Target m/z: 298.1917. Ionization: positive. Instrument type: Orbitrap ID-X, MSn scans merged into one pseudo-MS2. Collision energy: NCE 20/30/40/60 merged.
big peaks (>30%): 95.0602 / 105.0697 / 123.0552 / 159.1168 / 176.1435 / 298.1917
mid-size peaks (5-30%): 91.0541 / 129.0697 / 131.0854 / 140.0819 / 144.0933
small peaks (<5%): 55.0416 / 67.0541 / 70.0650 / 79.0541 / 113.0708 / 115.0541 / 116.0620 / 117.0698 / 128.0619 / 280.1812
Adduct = [M+H]+
Formula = C18H23N3O
Smiles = Cc1ccc(C2CCCCN2C(=O)Cc2ccn(C)n2)cc1
